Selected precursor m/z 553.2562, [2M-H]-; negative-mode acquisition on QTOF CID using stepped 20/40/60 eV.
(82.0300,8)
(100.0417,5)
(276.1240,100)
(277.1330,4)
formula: C15H19NO4
fragments: 276.1240 C15H18NO4-, 100.0417 C4H6NO2-, 82.0300 C4H4NO-
name: 4-{2-[(2-ethoxycyclopropyl)formamido]ethyl}benzoic acid
smiles: c1cc(C(=O)O)ccc1CCNC(=O)C1CC1OCC
